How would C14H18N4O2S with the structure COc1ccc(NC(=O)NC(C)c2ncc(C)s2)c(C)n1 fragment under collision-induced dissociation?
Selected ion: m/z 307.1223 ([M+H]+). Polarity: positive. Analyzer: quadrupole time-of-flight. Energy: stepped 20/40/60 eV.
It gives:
<peaks>
73.0112(9)
78.0343(3) "C5H4N+"
94.0532(2) "C5H6N2+"
105.0453(7) "C6H5N2+"
121.0401(6) "C6H5N2O+"
122.0478(12) "C6H6N2O+"
126.0376(92) "C6H8NS+"
133.0402(9) "C7H5N2O+"
139.0871(4) "C7H11N2O+"
143.0644(12) "C6H11N2S+"
150.0428(29) "C7H6N2O2+"
165.0663(100) "C8H9N2O2+"
169.0433(2) "C7H9N2OS+"
</peaks>
Ion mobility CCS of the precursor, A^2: 172.4
